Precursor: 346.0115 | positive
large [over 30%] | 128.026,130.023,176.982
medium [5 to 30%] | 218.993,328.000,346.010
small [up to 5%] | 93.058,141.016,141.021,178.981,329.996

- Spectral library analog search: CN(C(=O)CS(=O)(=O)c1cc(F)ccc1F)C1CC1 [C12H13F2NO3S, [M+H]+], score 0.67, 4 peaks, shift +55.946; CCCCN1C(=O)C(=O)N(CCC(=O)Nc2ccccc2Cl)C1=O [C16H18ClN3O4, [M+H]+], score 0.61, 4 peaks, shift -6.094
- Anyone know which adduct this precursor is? [M+H]+
- Candidate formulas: C14H10ClF2NO3S (+1.2 ppm), C10H11F3NO5PS (-1.6 ppm), C9H13ClFN3O4S2 (+6.4 ppm), C9H8ClF4N5OS (-9.3 ppm), C12H12ClN3O3S2 (+9.7 ppm); 117 CHNOPSFCl formulas within 10 ppm
- Give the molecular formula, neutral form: C14H10ClF2NO3S
- Suggested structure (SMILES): O=C(CS(=O)(=O)c1ccc(F)c(F)c1)Nc1cccc(Cl)c1
- Instrument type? Bruker timsTOF Pro 2
- Collision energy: 20 eV
- Collision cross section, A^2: 171.1
